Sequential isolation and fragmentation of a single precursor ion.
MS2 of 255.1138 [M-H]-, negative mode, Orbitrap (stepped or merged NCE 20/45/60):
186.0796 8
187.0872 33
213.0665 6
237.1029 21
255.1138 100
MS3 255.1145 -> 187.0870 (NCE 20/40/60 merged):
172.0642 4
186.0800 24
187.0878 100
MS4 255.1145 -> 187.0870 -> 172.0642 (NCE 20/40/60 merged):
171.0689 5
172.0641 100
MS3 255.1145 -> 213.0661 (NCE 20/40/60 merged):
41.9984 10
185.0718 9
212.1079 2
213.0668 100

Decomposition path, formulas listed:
C15H15N2O2- -(C4H4O)-> C11H11N2O- -(CH3)-> C10H8N2O-
C15H15N2O2- -(C3H6)-> C12H9N2O2-
1. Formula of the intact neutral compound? C15H16N2O2
2. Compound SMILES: Cc1cc2[nH]c(=O)cc(C)c2cc1NC(=O)C1CC1
